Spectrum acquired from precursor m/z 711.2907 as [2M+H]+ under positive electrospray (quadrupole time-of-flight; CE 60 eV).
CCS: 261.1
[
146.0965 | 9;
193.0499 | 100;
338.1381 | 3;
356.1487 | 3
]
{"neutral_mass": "355.1420", "formula": "C20H21NO5", "smiles": "COc1cc(C(=O)N2CCc3ccccc3C2CO)cc2c1OCCO2", "name": "[2-(8-methoxy-2,3-dihydro-1,4-benzodioxine-6-carbonyl)-1,2,3,4-tetrahydroisoquinolin-1-yl]methanol"}
